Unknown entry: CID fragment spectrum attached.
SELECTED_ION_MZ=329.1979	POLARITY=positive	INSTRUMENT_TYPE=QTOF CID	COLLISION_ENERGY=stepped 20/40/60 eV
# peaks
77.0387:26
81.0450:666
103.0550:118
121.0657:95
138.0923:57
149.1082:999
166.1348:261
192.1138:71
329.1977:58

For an [M+H]+ ion, the uncharged species has mass 329.1979 - 1.0073 = 328.1906 Da.
Mass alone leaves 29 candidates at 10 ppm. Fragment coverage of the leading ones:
C11H24N10S 0.0 ppm, 100%
C18H24N4O2 +2.1 ppm, 100%
C13H25ClN8 +4.7 ppm, 100%
C13H22F2N8 -8.9 ppm, 100%
C16H23F3N4 +9.6 ppm, 100%
Fragment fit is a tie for C18H24N4O2 and C11H24N10S. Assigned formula C18H24N4O2 (+2.1 ppm, RDBE 9).
Breaking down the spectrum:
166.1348 C9H16N3+, loss of C9H9NO2
149.1082 C9H13N2+, loss of C9H12N2O2
121.0657 C8H9O+, loss of C10H16N4O
103.0550 C8H7+, loss of C10H18N4O2
81.0450 C4H5N2+, loss of C14H20N2O2
Pieces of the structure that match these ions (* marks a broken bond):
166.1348 *NCc1ccn(C2CCCC2)n1
149.1082 *Cc1ccn(C2CCCC2)n1
121.0657 *C(CO)c1ccccc1
103.0550 *CC(*)c1ccccc1
Candidate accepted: O=C(NCc1ccn(C2CCCC2)n1)NC(CO)c1ccccc1, C18H24N4O2.
